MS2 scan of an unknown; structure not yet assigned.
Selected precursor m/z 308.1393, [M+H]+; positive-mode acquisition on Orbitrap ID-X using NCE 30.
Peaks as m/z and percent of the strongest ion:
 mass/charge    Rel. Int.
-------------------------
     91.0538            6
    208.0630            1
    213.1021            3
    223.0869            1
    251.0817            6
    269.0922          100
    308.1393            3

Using [M+H]+, the arithmetic 308.1393 - 1.0073 gives 307.1320 Da for M.
17 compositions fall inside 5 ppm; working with C18H17N3O2 (-0.2 ppm; RDBE 12).
Fragment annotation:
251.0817 C15H11N2O2+, loss of C3H7N
91.0538 C7H7+, loss of C11H11N3O2
Give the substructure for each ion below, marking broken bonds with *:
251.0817 *C(=O)c1nc2ccccn2c1-c1ccc(OC)cc1
Annotation: COc1ccc(-c2c(C(=O)NC3CC3)nc3ccccn23)cc1, C18H17N3O2
